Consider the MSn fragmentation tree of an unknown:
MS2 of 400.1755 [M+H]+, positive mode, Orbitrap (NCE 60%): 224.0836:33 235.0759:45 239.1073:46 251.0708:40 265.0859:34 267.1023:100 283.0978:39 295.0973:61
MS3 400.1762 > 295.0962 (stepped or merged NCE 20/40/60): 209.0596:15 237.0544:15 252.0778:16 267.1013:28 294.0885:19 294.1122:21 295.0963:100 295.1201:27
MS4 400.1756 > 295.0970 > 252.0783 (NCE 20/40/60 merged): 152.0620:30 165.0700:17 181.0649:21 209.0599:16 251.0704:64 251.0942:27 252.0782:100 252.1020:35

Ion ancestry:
C22H26NO6+ -(C4H11NO2)-> C18H15O4+ -(C2H3O)-> C16H12O3+
Question: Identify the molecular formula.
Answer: C22H25NO6
Question: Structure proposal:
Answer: COc1cc2c(c(OC)c1OC)-c1ccc(OC)c(=O)cc1C(NC(C)=O)CC2
Question: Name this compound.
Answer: colchicine
Question: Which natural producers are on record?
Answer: Colchicum autumnale, Colchicum speciosum, among others
